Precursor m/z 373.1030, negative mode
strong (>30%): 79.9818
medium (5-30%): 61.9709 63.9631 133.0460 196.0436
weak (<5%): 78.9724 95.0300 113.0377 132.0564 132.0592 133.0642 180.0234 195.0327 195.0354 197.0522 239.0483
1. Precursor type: [M-H]-
2. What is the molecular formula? C19H19FN2O3S
3. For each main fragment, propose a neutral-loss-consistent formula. 196.0436 C9H10NO2S-, 133.0460 C9H6F-, 79.9818 H2NO2S-
4. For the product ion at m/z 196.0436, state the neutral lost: C10H8FNO
5. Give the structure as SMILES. c1(S(N)(=O)=O)cc(C(=O)NC2CCc3cc(F)ccc32)cc2c1CCC2
6. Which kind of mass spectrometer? Bruker timsTOF Pro 2
7. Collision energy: 60 eV
8. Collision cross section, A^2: 198.1
